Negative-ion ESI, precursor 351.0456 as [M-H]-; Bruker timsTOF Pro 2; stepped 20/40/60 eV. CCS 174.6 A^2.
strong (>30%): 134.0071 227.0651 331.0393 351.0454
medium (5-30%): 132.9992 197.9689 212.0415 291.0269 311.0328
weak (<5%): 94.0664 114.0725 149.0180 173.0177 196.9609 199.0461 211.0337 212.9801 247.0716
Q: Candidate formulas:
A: C9H21ClN2O6S2 (-0.2 ppm), C13H15F3N2O2S2 (+0.5 ppm), C19H5FN6O (+5.7 ppm); 147 CHNOPSFCl formulas within 10 ppm
Q: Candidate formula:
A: C13H15F3N2O2S2
Q: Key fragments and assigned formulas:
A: 331.0393 C13H13F2N2O2S2-; 311.0328 C13H12FN2O2S2-; 291.0269 C13H11N2O2S2-; 197.9689 C7H4NO2S2-; 134.0071 C7H4NS-
Q: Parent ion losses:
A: FH (hydrogen fluoride) to 331.0393
Q: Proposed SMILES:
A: CCC(CNS(=O)(=O)c1cnc2ccsc2c1)CC(F)(F)F
